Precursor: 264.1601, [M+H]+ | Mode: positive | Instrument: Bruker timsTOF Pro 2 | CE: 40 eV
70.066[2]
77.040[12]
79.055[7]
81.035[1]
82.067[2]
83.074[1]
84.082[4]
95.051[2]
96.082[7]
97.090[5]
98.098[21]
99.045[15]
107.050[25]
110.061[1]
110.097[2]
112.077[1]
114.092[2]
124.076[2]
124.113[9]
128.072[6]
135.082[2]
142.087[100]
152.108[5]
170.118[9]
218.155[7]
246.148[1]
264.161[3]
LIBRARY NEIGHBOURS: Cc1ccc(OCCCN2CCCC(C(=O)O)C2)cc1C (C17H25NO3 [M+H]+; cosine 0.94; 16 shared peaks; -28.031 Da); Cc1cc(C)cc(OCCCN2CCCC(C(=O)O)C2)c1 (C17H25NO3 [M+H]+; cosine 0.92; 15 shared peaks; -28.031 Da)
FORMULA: C15H21NO3
FRAGMENTS: 142.087 C7H12NO2+; 107.050 C7H7O+; 99.045 C5H7O2+; 98.098 C6H12N+; 77.040 C6H5+
DIAGNOSTIC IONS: 77.040 = phenyl
GROUPS: carboxylic acid, tertiary amine, benzene ring, piperidine
NAME: 1-(3-phenoxypropyl)piperidine-3-carboxylic acid
SMILES: O=C(O)C1CCCN(CCCOc2ccccc2)C1
